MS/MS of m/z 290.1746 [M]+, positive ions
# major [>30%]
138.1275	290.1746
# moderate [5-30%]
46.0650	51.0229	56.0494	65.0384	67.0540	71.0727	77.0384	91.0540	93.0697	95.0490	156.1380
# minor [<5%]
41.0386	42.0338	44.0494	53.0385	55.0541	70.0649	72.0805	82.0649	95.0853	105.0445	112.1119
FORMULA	C17H24NO3+
CLASS	Tropane alkaloids
SMILES	C[N+]1(C)C2CCC1CC(OC(=O)C(O)c1ccccc1)C2
NAME	Methylhomatropine
INSTRUMENT	Orbitrap ID-X, MSn scans merged into one pseudo-MS2
COLLISION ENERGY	stepped or merged NCE 20/40/45/60
